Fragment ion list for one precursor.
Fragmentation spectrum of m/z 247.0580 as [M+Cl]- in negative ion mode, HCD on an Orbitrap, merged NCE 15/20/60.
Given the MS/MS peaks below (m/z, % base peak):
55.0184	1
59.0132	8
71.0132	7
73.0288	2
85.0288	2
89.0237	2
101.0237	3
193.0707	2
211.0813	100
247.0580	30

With [M+Cl]- as the ion type, we get M = 247.0580 - 34.9694 = 212.0886.
Entry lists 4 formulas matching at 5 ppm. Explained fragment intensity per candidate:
C8H17FO3S +1.7 ppm, 10%
C8H15ClF2N2 -2.8 ppm, 79%
C7H16O7 -4.7 ppm, 79%
Rather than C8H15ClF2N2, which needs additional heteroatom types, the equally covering C7H16O7 is selected (-4.7 ppm, RDBE 0).
Reading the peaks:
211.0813 C7H15O7-, loss of hydrogen chloride (ClH)
101.0237 C4H5O3-, loss of C3H11ClO4
71.0132 C3H3O2-, loss of C4H13ClO5
59.0132 C2H3O2-, loss of C5H13ClO5
Origin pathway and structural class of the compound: Carbohydrates > Saccharides > Monosaccharides
Reported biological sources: Scurrula fusca
Best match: Perseitol (C7H16O7), SMILES OC(C(O)C(O)CO)C(O)C(O)CO
